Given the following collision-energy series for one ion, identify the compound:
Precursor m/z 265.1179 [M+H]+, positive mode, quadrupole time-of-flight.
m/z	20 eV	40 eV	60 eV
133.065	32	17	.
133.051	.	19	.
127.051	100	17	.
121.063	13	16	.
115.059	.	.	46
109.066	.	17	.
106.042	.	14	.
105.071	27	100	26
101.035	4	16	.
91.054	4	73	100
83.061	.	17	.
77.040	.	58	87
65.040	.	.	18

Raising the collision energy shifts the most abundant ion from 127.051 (C5H7N2O2+) to 91.054 (C7H7+).
1. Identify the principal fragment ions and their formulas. 133.065 C9H9O+, 127.051 C5H7N2O2+, 109.066 C7H9O+, 106.042 C7H6O+, 105.071 C8H9+, 101.035 C3H5N2O2+, 91.054 C7H7+, 83.061 C4H7N2+
2. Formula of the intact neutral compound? C13H16N2O4
3. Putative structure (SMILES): COCc1nn(CCOc2ccccc2C)c(=O)o1
